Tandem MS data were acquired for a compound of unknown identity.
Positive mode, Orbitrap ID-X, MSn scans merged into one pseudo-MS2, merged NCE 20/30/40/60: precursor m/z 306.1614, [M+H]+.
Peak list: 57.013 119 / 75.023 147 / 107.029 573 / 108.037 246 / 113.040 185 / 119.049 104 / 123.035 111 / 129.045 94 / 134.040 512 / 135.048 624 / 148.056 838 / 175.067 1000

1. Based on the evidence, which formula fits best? C16H20FN3O2
2. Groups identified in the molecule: alcohol; tertiary amine; benzene ring; morpholine; pyrazole; aryl fluoride
3. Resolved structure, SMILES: OCCC1COCCN1Cc1ccn(-c2cccc(F)c2)n1
